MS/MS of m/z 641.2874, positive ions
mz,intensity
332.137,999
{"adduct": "[2M+Na]+", "formula": "C18H19N3O2", "instrument": "Bruker timsTOF Pro 2", "collision_energy": "40 eV", "ccs": "248.5"}
